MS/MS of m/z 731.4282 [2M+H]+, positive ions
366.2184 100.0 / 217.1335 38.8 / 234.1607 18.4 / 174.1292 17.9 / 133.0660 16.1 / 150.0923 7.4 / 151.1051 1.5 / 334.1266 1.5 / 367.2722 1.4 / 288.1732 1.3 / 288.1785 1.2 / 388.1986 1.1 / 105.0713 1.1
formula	C22H27N3O2
smiles	CC(NC(=O)NC1c2ccccc2CC1O)c1cccc(N2CCCC2)c1
instrument	Bruker timsTOF Pro 2
collision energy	20/40/60 eV combined
ccs	264.2
